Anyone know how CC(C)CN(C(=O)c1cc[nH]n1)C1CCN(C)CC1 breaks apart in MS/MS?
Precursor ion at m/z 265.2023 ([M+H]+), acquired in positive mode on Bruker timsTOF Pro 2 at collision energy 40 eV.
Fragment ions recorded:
above 30% of base peak	98.0967 [C6H12N+]
5-30%	70.0654 [C4H8N+] 96.0808 [C6H10N+] 95.0239 [C4H3N2O+]
below 5%	83.0723 [C5H9N+] 69.0696 [C5H9+]
CCS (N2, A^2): 162.2
